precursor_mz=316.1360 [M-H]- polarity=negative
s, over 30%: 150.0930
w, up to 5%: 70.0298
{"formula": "C18H20FNO3", "smiles": "O=C(O)C(CNC(=O)C1CC2C=CC1CC2)c1ccc(F)cc1", "name": "rac-3-{[(1R,2R,4R)-bicyclo[2.2.2]oct-5-en-2-yl]formamido}-2-(4-fluorophenyl)propanoic acid", "instrument": "Bruker timsTOF Pro 2", "collision_energy": "60 eV", "ccs": "178.2"}
